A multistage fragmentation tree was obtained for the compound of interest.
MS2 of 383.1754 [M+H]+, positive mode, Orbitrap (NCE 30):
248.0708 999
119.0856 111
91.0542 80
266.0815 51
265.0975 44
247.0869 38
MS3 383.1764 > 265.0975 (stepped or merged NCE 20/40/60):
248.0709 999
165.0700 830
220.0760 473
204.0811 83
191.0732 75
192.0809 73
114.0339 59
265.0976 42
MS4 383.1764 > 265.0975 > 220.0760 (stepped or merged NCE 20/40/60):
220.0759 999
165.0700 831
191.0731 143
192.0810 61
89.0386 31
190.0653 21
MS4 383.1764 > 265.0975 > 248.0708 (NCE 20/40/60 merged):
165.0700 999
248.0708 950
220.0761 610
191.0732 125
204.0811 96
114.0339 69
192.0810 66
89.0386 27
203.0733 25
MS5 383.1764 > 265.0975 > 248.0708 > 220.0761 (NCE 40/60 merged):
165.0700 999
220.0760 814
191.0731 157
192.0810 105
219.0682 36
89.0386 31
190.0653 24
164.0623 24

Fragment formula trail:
C25H23N2O2+ -(C9H10)-> C16H13N2O2+ -(CH3NO)-> C15H10NO+
C25H23N2O2+ -(C9H10)-> C16H13N2O2+ -(H3N)-> C16H10NO2+ -(CO)-> C15H10NO+
Q: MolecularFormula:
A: C25H22N2O2
Q: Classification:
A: Organoheterocyclic compounds / Quinolines and derivatives
Q: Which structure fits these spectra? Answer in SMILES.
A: CCC(NC(=O)c1c(O)c(-c2ccccc2)nc2ccccc12)c1ccccc1
